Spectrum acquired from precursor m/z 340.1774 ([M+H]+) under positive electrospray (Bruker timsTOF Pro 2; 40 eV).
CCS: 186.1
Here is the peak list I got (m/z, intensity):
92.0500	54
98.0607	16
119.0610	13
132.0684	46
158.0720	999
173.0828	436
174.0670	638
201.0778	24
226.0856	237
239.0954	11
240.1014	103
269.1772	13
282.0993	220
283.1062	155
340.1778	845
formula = C18H21N5O2
smiles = Cc1ccc2ncc(-c3noc(C4(CC(C)C)CCNC4=O)n3)n2c1
